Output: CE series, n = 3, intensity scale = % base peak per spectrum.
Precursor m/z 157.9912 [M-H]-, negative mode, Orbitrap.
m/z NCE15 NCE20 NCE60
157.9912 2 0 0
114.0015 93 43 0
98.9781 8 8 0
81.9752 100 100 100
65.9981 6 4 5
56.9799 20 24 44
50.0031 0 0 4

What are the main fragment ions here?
114.0015 C4H4NOS-, 81.9752 C3NS-
Identify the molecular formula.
C5H5NO3S
Structure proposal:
COc1cc(C(=O)O)sn1
